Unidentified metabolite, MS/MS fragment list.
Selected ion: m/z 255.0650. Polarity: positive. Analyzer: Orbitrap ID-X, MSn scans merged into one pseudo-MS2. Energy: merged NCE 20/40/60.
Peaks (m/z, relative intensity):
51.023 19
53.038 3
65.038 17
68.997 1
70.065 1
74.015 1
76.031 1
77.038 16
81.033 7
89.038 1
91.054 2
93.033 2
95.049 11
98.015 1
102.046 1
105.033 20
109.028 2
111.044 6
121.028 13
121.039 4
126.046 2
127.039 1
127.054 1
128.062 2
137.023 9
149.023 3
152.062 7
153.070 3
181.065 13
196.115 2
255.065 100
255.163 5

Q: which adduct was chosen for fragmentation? [M+H]+. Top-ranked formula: C15H10O4. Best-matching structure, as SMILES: c1cc2oc(-c3ccccc3)c(O)c(=O)c2cc1O. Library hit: 3,6-Dihydroxyflavone.
